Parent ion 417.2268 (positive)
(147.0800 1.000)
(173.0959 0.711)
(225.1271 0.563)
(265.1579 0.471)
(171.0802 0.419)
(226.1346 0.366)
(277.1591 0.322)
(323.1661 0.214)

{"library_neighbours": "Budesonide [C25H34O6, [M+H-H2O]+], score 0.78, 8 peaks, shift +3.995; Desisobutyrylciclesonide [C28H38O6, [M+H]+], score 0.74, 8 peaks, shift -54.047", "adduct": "[M+H]+", "neutral_mass": "416.2199", "candidate_formulas": "C24H32O6 (-0.9 ppm), C17H35ClF2N4OS (+1.7 ppm), C25H33FO2S (+2.4 ppm); 49 CHNOPSFCl formulas within 5 ppm", "formula": "C24H32O6", "fragments": "277.1591 C20H21O+; 265.1579 C19H21O+; 226.1346 C16H18O+; 225.1271 C16H17O+; 173.0959 C12H13O+; 171.0802 C12H11O+; 147.0800 C10H11O+", "class": "Hydroxysteroids", "groups": "ketone, alcohol, steroid-type tetracycle", "smiles": "CC1(C)OC2CC3C4CCC5=CC(=O)C=CC5(C)C4C(O)CC3(C)C2(C(=O)CO)O1", "name": "Desonide", "instrument": "Orbitrap ID-X", "collision_energy": "NCE 30"}
